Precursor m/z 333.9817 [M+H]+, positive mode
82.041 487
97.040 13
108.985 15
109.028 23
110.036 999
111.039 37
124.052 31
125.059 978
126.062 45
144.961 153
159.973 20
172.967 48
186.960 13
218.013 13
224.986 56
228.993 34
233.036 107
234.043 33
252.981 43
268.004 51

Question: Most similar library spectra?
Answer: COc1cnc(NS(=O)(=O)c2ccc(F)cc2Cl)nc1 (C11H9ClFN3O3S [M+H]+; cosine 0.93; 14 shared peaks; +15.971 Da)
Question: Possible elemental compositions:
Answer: C11H9Cl2N3O3S (+0.8 ppm), C14H7NO5S2 (-6.4 ppm), C15ClF4N3 (+8.2 ppm), C9H2ClF2N5O5 (+9.5 ppm); 79 CHNOPSFCl formulas within 10 ppm
Question: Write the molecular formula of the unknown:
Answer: C11H9Cl2N3O3S
Question: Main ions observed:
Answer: 252.981 C10H6ClN2O2S+; 144.961 C6H3Cl2+; 124.052 C5H6N3O+; 110.036 C4H4N3O+; 82.041 C3H4N3+
Question: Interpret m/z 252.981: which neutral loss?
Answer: CH4ClNO
Question: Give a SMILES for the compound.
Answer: c1ccc(S(=O)(=O)Nc2ncc(OC)cn2)c(Cl)c1Cl
Question: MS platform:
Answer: Bruker timsTOF Pro 2
Question: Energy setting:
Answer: 40 eV
Question: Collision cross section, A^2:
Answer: 165.4
